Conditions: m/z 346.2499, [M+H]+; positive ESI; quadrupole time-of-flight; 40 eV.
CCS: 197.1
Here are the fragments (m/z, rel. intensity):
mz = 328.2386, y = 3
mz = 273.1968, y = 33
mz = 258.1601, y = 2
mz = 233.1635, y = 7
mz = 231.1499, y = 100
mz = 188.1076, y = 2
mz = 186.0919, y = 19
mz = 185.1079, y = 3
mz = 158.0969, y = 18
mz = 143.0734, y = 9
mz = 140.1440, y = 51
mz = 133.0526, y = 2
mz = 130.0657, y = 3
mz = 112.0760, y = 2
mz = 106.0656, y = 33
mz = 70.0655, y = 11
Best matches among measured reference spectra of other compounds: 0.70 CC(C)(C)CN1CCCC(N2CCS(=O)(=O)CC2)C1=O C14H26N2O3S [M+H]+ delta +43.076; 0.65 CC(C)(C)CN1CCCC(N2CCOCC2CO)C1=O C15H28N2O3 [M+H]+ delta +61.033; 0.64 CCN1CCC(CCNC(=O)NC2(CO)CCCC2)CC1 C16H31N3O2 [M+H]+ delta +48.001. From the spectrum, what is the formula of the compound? C20H31N3O2. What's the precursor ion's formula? C20H32N3O2+. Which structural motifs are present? amide, lactam, aniline nitrogen, benzene ring. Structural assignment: CN(C)C(=O)Cc1ccc(NC2CCCN(CC(C)(C)C)C2=O)cc1. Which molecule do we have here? 2-(4-{[1-(2,2-dimethylpropyl)-2-oxopiperidin-3-yl]amino}phenyl)-N,N-dimethylacetamide.
